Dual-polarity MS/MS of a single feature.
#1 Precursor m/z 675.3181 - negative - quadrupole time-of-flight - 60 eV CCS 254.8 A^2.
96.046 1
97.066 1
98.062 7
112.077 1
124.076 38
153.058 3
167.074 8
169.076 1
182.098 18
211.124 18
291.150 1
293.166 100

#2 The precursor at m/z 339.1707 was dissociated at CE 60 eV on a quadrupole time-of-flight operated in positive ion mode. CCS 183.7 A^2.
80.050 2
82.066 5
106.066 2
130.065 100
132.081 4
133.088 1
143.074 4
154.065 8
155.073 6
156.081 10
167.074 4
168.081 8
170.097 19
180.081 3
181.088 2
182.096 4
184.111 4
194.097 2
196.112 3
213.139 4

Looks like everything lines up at 338.1627 from 675.3181 as [2M-H]-, 338.1634 from 339.1707 as [M+H]+ neutral.
Deduce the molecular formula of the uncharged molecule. C20H22N2O3
Major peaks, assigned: from the [M+H]+ precursor, 170.097 C12H12N+, 168.081 C12H10N+, 156.081 C11H10N+, 154.065 C11H8N+, 130.065 C9H8N+
Structure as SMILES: OC(=O)C1(C(=O)N2CCC(c3ccnc4ccccc34)CC2)CCC1
Name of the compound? 1-[4-(quinolin-4-yl)piperidine-1-carbonyl]cyclobutane-1-carboxylic acid
